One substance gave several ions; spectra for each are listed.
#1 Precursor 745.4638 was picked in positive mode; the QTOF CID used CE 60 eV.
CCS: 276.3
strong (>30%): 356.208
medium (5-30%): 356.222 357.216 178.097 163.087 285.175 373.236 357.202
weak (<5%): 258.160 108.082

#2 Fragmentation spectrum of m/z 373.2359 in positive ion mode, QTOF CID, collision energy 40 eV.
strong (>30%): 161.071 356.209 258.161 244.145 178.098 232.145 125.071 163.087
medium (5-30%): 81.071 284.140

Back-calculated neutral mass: 372.2283 from 745.4638 as [2M+H]+; 372.2286 from 373.2359 as [M+H]+.
Question: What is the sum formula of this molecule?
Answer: C19H28N6O2
Question: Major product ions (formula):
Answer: from the [2M+H]+ precursor, 357.202 C18H25N6O2+; 356.208 C19H26N5O2+; 258.160 C15H20N3O+; 178.097 C9H12N3O+; 163.087 C9H11N2O+
Question: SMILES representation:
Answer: CCc1noc(C2CCC(NCC3CCn4ncc(C(N)=O)c4C3)CC2)n1
